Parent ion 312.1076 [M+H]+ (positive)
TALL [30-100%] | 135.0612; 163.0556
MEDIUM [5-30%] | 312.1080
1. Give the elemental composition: C15H18FNO3S
2. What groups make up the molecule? amide, sulfone, benzene ring, aryl fluoride
3. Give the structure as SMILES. CC1C(NC(=O)C2(c3cccc(F)c3)CC2)CCS1(=O)=O
4. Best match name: 1-(3-fluorophenyl)-N-[(2S,3S)-2-methyl-1,1-dioxo-1lambda6-thiolan-3-yl]cyclopropane-1-carboxamide
5. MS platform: Bruker timsTOF Pro 2
6. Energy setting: 20 eV
7. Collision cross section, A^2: 168.4
